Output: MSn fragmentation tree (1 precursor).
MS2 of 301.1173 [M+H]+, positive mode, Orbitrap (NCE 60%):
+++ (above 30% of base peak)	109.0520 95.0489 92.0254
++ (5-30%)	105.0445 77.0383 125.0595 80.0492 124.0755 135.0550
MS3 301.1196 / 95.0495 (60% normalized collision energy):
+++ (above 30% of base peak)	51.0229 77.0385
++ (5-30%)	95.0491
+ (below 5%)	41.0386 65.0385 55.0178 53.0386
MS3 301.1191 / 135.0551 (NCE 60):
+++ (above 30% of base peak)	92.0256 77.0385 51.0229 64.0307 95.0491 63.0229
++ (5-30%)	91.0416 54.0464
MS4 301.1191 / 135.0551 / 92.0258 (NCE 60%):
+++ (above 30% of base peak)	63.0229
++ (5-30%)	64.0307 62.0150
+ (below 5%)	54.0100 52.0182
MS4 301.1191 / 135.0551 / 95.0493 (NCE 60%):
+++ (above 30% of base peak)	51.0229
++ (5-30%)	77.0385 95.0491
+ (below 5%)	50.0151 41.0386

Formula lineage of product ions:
C16H17N2O4+, minus C10H10N2O3 gives C6H7O+
C16H17N2O4+, minus C9H10O3 gives C7H7N2O+, minus CH3N2 gives C6H4O+
C16H17N2O4+, minus C9H10O3 gives C7H7N2O+, minus CN2 gives C6H7O+
Q: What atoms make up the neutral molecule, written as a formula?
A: C16H16N2O4
Q: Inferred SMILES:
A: COc1ccc(C=NOC(=O)Nc2ccccc2OC)cc1
